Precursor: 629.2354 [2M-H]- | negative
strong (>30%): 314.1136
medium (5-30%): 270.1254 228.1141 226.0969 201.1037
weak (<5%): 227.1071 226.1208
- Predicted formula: C16H17N3O4
- Common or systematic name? (2R)-1-[3-(5-methyl-1,2,4-oxadiazol-3-yl)benzoyl]piperidine-2-carboxylic acid
- Canonical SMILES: Cc1nc(-c2cccc(C(=O)N3CCCCC3C(=O)O)c2)no1
- MS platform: Bruker timsTOF Pro 2
- CE: 40 eV
- CCS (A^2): 231.6
